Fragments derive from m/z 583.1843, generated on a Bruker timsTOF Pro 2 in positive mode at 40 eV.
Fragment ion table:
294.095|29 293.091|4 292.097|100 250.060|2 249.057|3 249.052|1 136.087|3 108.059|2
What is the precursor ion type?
[2M+H]+
What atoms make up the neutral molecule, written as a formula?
C13H14ClN5O
What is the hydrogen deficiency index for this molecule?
9
Annotation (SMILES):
CC(NC(=O)c1ccncc1Cl)c1nnc2n1CCC2
